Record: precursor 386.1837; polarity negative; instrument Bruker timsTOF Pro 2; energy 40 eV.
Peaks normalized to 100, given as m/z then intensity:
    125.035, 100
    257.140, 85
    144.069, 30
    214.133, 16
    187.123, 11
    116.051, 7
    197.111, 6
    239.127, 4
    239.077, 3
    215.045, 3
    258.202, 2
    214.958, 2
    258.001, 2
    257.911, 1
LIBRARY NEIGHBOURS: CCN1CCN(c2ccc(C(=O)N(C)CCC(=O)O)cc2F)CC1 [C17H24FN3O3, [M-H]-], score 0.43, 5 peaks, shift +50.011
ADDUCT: [M+HCOO]-
CANDIDATE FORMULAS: C18H23N5O2 (+0.9 ppm), C15H32FNO2S2 (-1.0 ppm), C12H29Cl2N7 (-1.9 ppm), C16H22F3N5 (+8.1 ppm); 32 CHNOPSFCl formulas within 10 ppm
FORMULA: C18H23N5O2
FRAGMENTS: 257.140 C14H17N4O-, 214.133 C13H16N3-, 187.123 C12H15N2-, 125.035 C5H5N2O2-
NAME: 3-[1-(4-methylphenyl)-5-propyl-1H-pyrazol-4-yl]-1-(5-oxopyrrolidin-3-yl)urea
SMILES: CCCc1c(NC(=O)NC2CNC(=O)C2)cnn1-c1ccc(C)cc1
